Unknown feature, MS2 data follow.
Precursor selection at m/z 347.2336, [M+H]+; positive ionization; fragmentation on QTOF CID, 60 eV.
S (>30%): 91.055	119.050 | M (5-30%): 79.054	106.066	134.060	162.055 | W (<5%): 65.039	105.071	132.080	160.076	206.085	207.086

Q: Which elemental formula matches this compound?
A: C20H30N2O3
Q: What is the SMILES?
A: CC(OC1CCCCCC1)C(=O)NCc1cccc(C(=O)N(C)C)c1
Q: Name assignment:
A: 3-{[2-(cycloheptyloxy)propanamido]methyl}-N,N-dimethylbenzamide
